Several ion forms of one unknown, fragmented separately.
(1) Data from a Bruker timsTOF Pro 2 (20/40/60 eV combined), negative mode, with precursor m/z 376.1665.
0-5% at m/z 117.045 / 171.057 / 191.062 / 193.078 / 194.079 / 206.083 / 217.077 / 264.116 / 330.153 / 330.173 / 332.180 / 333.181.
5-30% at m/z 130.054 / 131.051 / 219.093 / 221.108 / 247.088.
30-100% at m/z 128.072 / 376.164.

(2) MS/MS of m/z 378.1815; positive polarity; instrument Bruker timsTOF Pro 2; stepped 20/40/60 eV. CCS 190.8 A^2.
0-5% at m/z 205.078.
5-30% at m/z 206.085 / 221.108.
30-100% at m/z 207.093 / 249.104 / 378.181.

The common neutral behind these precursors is 377.1738 from 376.1665 as [M-H]-; 377.1742 from 378.1815 as [M+H]+.
1. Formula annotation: C22H23N3O3
2. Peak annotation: from the [M+H]+ precursor, 249.104 C16H13N2O+, 221.108 C15H13N2+, 207.093 C14H11N2+, 206.085 C14H10N2+
3. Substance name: 1-[3-(1-phenyl-1H-1,3-benzodiazol-2-yl)propanoyl]piperidine-3-carboxylic acid
4. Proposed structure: O=C(O)C1CCCN(C(=O)CCc2nc3ccccc3n2-c2ccccc2)C1
